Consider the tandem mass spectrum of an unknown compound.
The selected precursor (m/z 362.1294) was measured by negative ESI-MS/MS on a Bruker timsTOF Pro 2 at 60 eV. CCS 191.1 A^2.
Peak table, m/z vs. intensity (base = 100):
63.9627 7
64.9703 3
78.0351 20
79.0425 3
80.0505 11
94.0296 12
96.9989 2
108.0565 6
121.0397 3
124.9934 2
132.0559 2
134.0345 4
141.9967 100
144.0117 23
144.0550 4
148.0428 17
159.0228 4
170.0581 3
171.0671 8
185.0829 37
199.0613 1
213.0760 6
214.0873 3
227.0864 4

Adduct [M-H]- -> M = 362.1294 + 1.0073 = 363.1367 Da
Accurate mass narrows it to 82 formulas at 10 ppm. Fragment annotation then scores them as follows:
C14H15F2N9O -0.2 ppm, 95%
C16H21N5O3S +0.5 ppm, 100%
C12H25F3N3O2PS +2.6 ppm, 97%
C10H22N9O2PS +3.3 ppm, 100%
C14H26N3O4PS -4.1 ppm, 97%
Result: C16H21N5O3S (+0.5 ppm, RDBE 9). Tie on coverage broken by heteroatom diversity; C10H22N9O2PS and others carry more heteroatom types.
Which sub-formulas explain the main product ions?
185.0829 C10H9N4-, loss of C6H11NO3S
171.0671 C9H7N4-, loss of C7H13NO3S
148.0428 C5H10NO2S-, loss of C11H10N4O
144.0117 C5H6NO2S-, loss of C11H14N4O
141.9967 C5H4NO2S-, loss of C11H16N4O
80.0505 C5H6N-, loss of C11H14N4O3S
78.0351 C5H4N-, loss of C11H16N4O3S
Structural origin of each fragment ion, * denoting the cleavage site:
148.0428 *S(=O)(=O)N1CCCCC1
144.0117 *c1cc(S(*)(=O)=O)cn1C
141.9967 *c1cc(S(*)(=O)=O)cn1C
80.0505 *c1cc(*)n(C)c1
Here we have 1-methyl-N-(3-methylpyridazin-4-yl)-4-(piperidine-1-sulfonyl)-1H-pyrrole-2-carboxamide, C16H21N5O3S, whose SMILES is Cc1nnccc1NC(=O)c1cc(S(=O)(=O)N2CCCCC2)cn1C.
